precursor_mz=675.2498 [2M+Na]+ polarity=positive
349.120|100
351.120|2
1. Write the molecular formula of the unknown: C15H22N2O4S
2. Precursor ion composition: C30H44N4NaO8S2+
3. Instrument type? Bruker timsTOF Pro 2
4. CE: 60 eV
5. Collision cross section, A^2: 253.1
